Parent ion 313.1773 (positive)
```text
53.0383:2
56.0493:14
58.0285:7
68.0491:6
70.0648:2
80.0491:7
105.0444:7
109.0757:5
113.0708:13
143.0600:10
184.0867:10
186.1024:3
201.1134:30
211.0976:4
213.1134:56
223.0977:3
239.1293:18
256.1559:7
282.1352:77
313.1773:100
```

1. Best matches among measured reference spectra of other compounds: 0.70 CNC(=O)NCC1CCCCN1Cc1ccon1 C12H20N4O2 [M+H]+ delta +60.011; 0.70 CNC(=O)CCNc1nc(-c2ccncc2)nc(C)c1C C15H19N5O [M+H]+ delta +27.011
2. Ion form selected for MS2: [M+H]+
3. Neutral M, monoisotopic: 312.1699
4. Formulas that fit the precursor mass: C16H20N6O (+0.5 ppm), C13H29FN2OS2 (-1.6 ppm), C15H24F4O2 (-3.9 ppm); 16 CHNOPSFCl formulas within 5 ppm
5. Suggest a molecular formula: C16H20N6O
6. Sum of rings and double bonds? 10
7. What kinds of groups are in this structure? urea, pyridine, pyrimidine
8. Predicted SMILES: CNC(=O)NC1CN(c2nc(-c3ccncc3)nc(C)c2C)C1
9. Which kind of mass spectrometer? Orbitrap ID-X
10. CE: stepped or merged NCE 20/30/60
